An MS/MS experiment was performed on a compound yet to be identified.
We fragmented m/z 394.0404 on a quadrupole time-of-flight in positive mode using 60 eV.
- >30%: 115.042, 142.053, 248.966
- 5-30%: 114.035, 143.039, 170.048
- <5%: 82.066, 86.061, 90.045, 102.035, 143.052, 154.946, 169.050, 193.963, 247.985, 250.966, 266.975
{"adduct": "[M+H]+", "formula": "C16H16BrN3O4", "smiles": "O=C(O)CC1CN(C(=O)c2ccn(-c3cccc(Br)c3)n2)CCO1"}
